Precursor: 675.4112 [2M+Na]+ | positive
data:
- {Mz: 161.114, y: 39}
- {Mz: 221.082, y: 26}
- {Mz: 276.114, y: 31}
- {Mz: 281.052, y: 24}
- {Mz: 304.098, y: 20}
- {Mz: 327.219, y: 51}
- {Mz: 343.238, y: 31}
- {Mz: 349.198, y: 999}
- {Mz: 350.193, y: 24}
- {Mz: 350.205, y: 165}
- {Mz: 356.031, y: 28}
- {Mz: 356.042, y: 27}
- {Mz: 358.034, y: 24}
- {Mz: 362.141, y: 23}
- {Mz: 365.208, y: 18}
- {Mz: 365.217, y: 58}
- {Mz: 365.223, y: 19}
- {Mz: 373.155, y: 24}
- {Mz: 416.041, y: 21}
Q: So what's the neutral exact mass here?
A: 326.2107
Q: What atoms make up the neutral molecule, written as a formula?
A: C19H26N4O
Q: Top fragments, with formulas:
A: 349.198 C19H26N4NaO+
Q: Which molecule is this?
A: 2-(4-ethyl-4H-1,2,4-triazol-3-yl)-4-[(1,2,3,4-tetrahydronaphthalen-2-yl)methyl]morpholine
Q: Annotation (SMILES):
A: C1COC(c2nncn2CC)CN1CC1CCc2ccccc2C1
Q: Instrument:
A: Bruker timsTOF Pro 2
Q: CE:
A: stepped 20/40/60 eV
Q: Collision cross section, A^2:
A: 253.7
